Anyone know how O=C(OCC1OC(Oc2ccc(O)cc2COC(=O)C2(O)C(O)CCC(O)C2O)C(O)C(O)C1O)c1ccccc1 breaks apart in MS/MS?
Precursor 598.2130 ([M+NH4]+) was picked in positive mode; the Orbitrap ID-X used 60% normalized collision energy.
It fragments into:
> 30 %: 105.0332 [C7H5O+]; 123.0438 [C7H7O2+]. 5–30 %: 69.0332 [C4H5O+]; 77.0383 [C6H5+]; 81.0332 [C5H5O+]; 85.0281 [C4H5O2+]; 95.0489 [C6H7O+]; 97.0282 [C5H5O2+]; 109.0281 [C6H5O2+]. ≤ 5 %: 67.0539 [C5H7+]; 79.0539 [C6H7+]; 137.0596 [C8H9O2+].
